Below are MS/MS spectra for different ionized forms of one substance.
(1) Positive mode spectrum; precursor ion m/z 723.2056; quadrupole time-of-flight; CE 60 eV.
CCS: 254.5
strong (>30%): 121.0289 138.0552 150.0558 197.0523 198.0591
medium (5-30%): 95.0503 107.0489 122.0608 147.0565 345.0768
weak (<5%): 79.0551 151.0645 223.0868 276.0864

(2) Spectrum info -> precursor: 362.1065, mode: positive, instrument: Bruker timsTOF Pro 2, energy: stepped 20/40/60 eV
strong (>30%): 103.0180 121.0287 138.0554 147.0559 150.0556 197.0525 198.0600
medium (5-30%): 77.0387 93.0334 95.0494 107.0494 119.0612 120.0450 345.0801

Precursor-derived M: 361.0992 from 723.2056 as [2M+H]+; 361.0992 from 362.1065 as [M+H]+.
Give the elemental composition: C16H13F2N5O3. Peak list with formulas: from the [M+H]+ precursor, 345.0801 C16H11F2N4O3+, 138.0554 C7H8NO2+, 121.0287 C7H5O2+, 103.0180 C7H3O+, 77.0387 C6H5+. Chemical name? 4-({1-[4-(difluoromethoxy)phenyl]-1H-1,2,3,4-tetrazol-5-yl}methoxy)benzamide. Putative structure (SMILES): NC(=O)c1ccc(OCc2nnnn2-c2ccc(OC(F)F)cc2)cc1.
